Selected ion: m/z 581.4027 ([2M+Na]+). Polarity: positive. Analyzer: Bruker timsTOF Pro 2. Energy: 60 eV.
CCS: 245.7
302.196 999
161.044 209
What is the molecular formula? C14H25N5O
Ion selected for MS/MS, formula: C28H50N10NaO2+
Structure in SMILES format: CC(C)C1CCCN(C(=O)NCc2ncn(C)n2)CC1
